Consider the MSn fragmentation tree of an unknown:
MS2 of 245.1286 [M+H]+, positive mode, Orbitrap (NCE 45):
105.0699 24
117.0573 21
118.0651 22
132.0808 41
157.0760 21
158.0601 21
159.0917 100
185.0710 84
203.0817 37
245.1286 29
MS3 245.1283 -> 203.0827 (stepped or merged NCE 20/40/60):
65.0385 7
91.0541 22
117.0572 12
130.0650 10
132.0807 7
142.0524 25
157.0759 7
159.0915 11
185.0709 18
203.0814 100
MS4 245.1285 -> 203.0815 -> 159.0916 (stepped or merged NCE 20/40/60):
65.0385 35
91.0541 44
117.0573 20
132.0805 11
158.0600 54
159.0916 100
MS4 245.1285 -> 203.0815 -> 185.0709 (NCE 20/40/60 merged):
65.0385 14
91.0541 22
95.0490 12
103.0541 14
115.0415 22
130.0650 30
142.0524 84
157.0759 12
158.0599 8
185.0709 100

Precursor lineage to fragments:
C14H17N2O2+ -(C3H6)-> C11H11N2O2+ -(CO2)-> C10H11N2+
C14H17N2O2+ -(C3H6)-> C11H11N2O2+ -(H2O)-> C11H9N2O+
formula: C14H16N2O2
smiles: Cc1ccc(-n2ncc(C(=O)O)c2C(C)C)cc1
name: 1-(4-methylphenyl)-5-(propan-2-yl)-1H-pyrazole-4-carboxylic acid
